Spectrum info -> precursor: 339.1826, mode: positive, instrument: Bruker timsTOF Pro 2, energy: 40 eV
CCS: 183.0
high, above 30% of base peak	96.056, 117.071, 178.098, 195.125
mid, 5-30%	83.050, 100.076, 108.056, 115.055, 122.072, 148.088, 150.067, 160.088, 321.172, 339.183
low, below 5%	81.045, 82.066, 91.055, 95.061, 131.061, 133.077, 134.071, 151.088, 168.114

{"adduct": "[M+H]+", "formula": "C19H22N4O2", "name": "N-[(3S,4S)-3-[(pyrimidin-4-yl)amino]oxan-4-yl]-2,3-dihydro-1H-indene-2-carboxamide", "smiles": "O=C(NC1CCOCC1Nc1ccncn1)C1Cc2ccccc2C1"}
